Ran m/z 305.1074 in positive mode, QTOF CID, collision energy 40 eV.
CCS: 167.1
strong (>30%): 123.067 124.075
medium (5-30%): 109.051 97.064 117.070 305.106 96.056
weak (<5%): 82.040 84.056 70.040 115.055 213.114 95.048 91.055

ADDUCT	[M+H]+
CANDIDATE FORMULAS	C12H23Cl2FO3 (-2.3 ppm), C14H16N4O2S (+2.4 ppm), C10H21FO7S (+3.0 ppm), C9H22FN2O4PS (-6.8 ppm), C8H21ClN4O4S (+9.6 ppm); 50 CHNOPSFCl formulas within 10 ppm
FORMULA	C14H16N4O2S
NAME	4-(2,3-dihydro-1H-indene-5-sulfonyl)-4H,5H,6H,7H-[1,2,4]triazolo[1,5-a]pyrimidine
SMILES	O=S(=O)(c1ccc2c(c1)CCC2)N1CCCn2ncnc21
